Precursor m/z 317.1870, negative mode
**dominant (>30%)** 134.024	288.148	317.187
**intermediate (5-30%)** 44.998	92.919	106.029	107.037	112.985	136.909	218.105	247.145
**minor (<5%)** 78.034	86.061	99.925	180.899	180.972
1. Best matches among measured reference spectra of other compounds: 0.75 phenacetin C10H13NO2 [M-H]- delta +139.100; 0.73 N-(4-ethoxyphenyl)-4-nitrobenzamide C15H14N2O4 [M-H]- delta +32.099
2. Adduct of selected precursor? [M-H]-
3. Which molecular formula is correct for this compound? C18H26N2O3
4. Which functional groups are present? amide, benzene ring, piperidine
5. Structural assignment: CCCC(=O)N1CCC(C(=O)Nc2ccc(OCC)cc2)CC1
6. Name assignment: 1-butanoyl-N-(4-ethoxyphenyl)piperidine-4-carboxamide
7. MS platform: Orbitrap ID-X
8. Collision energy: merged NCE 20/30/45/60
